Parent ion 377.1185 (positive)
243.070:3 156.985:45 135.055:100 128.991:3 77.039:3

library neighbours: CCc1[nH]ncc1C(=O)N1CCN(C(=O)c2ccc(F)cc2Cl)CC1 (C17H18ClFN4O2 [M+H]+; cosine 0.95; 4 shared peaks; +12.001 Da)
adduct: [M+H]+
formula: C18H18ClFN4O2
rdbe: 11
smiles: O=C(c1ccc(F)cc1Cl)N1CCN(C(=O)c2n[nH]c3c2CCC3)CC1
instrument: Bruker timsTOF Pro 2
collision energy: 40 eV
ccs: 186.2
